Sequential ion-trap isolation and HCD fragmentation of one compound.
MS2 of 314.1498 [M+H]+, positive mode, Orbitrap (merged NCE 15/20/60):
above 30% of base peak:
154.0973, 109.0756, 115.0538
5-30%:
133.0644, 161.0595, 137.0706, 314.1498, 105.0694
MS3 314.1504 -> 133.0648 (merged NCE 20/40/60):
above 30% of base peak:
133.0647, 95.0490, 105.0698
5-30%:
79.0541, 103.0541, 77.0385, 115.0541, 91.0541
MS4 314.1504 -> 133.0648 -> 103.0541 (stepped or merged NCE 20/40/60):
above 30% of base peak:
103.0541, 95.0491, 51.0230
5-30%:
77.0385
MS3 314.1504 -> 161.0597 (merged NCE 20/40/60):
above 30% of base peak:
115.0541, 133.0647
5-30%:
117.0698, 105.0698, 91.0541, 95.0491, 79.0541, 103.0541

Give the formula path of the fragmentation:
C17H20N3O3+ -(C8H11N3O2)-> C9H9O+ -(CH2O)-> C8H7+
C17H20N3O3+ -(C7H11N3O)-> C10H9O2+
- Based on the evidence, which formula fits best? C17H19N3O3
- Structure, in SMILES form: CCn1ccc(CC(=O)NC2CC(C(=O)O)c3ccccc32)n1
